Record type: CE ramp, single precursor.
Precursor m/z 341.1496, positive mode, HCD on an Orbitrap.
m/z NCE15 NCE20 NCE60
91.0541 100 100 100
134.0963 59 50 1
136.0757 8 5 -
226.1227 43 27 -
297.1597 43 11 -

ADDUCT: [M+H]+
FORMULA: C19H20N2O4
SMILES: c1(COC(=O)NC(C)C(=O)NCC(=O)c2ccccc2)ccccc1
